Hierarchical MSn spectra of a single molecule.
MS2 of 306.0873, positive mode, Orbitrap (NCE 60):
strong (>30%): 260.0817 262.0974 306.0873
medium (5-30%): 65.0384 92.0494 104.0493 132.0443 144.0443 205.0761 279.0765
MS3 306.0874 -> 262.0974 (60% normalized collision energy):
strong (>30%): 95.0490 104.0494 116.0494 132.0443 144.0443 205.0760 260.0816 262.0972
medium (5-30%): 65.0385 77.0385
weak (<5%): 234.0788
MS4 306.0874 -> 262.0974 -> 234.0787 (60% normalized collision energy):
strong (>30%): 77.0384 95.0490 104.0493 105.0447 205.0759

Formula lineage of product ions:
C17H12N3O3+ -(CO2)-> C16H12N3O+ -(CH2N)-> C15H10N2O+
adduct: [M+H]+
formula: C17H11N3O3
smiles: O=C(O)c1cccc(Nc2ncnc3c2oc2ccccc23)c1
